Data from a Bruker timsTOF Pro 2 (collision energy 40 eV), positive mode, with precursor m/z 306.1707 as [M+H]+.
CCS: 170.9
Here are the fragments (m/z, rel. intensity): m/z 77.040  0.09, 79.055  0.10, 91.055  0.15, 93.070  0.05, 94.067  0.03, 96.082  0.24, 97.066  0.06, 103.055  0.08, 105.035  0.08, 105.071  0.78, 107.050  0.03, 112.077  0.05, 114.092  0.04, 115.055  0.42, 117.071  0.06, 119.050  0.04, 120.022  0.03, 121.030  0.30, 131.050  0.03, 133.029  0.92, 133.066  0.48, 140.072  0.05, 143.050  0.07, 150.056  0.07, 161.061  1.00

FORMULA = C17H23NO4
GROUPS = amide, alcohol, methoxy, benzene ring, piperidine
SMILES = C=CCOc1ccccc1C(=O)N1CCC(CO)(OC)CC1
